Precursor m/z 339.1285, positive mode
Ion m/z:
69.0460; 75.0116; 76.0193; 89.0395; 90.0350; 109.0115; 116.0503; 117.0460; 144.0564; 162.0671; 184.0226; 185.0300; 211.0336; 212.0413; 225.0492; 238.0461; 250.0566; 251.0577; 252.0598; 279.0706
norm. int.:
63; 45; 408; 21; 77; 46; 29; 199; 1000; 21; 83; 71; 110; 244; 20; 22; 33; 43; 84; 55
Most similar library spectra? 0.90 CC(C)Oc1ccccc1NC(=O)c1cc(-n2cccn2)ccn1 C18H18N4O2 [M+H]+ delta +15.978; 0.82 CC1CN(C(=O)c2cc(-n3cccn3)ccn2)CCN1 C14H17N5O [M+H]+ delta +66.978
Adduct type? [M+H]+
Possible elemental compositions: C13H22O10 (-0.2 ppm), C14H21ClF2N2O3 (+1.0 ppm), C18H18N4OS (+3.2 ppm), C11H19FN4O7 (-7.6 ppm), C9H17F2N8O2P (+9.5 ppm); 70 CHNOPSFCl formulas within 10 ppm
Candidate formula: C18H18N4OS
SMILES: n1(-c2ccnc(C(=O)Nc3ccccc3SC(C)C)c2)cccn1
Instrument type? Bruker timsTOF Pro 2
Collision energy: 60 eV
Collision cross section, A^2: 179.0
